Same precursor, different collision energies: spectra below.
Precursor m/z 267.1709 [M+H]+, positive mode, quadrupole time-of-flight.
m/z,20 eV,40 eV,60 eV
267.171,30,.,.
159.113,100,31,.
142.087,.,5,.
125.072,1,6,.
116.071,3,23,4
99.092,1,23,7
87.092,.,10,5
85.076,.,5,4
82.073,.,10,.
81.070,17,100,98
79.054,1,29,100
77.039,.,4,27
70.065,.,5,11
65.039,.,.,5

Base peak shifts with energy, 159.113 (C7H15N2O2+) first, then 79.054 (C6H7+) at the top of the ramp.
Formula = C14H22N2O3
Smiles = C1CN(C(=O)C2CC=CCC2)CCN1C(=O)COC
Name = 1-[4-(cyclohex-3-ene-1-carbonyl)piperazin-1-yl]-2-methoxyethan-1-one
